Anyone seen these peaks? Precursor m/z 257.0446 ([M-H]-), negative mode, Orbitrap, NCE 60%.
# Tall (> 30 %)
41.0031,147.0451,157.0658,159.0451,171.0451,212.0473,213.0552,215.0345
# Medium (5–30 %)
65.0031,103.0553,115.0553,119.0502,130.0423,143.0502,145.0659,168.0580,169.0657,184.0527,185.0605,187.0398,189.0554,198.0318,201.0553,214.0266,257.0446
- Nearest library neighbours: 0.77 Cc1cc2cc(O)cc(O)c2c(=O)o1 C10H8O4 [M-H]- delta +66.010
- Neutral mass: 258.0528
- Empirical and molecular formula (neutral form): C14H10O5
- Compound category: Phenylpropanoids and polyketides > Coumarins and derivatives
- Classify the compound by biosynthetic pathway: Shikimates and Phenylpropanoids > Coumarins
- Any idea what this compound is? Alternariol
- Structure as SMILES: c1c(O)cc2c(c1O)c(=O)oc1cc(O)cc(C)c12
- Anyone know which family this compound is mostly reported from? Pleosporaceae
